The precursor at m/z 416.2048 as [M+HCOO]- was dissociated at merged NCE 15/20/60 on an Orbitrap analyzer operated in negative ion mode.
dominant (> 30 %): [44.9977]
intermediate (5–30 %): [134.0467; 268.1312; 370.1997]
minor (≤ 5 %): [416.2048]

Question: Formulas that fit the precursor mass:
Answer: C14H30FN3O7 (-0.5 ppm), C18H25N7O2 (-1.0 ppm), C16H34ClNO6 (-2.3 ppm), C12H30ClN7O4 (+4.9 ppm); 26 CHNOPSFCl formulas within 5 ppm
Question: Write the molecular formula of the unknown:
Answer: C18H25N7O2
Question: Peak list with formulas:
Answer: 370.1997 C18H24N7O2-, 268.1312 C13H14N7-, 134.0467 C5H4N5-
Question: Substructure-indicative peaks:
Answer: 134.0467 = deprotonated adenine
Question: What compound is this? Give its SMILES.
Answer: CC(CO)(CO)Cn1cnc2c(N3CCCC(c4ccn[nH]4)C3)ncnc21
